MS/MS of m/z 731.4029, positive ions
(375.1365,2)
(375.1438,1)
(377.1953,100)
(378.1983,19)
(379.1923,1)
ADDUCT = [2M+Na]+
NEUTRAL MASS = 354.2056
FORMULA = C20H26N4O2
FRAGMENTS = 377.1953 C20H26N4NaO2+
INSTRUMENT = Bruker timsTOF Pro 2
COLLISION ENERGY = 20/40/60 eV combined
CCS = 275.0
